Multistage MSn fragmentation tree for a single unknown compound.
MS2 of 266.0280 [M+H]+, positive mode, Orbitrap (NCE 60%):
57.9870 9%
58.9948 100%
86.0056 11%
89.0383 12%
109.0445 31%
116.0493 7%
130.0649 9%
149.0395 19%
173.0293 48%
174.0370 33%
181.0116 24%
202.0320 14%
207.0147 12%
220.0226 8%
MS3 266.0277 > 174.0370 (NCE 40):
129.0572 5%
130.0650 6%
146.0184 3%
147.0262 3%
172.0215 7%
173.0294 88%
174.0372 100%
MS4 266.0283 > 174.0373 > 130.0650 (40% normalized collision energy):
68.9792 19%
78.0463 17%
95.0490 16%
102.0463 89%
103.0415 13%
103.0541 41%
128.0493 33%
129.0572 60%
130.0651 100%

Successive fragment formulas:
C12H9FNO3S+ -(C2HFO3)-> C10H8NS+ -(CS)-> C9H8N+
Formula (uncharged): C12H8FNO3S
Deduced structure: O=C(O)c1cnc(C=Cc2ccc(O)c(F)c2)s1
